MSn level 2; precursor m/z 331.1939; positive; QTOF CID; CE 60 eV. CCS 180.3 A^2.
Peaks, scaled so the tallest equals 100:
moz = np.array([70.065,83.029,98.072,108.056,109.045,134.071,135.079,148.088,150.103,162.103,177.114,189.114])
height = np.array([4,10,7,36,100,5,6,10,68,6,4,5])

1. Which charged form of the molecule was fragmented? [M+H]+
2. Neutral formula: C18H23FN4O
3. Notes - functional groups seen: lactam; secondary amine; benzene ring; pyrazole; aryl fluoride
4. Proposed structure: CC(Cc1ccccc1F)NC1CCCN(c2ccn(C)n2)C1=O
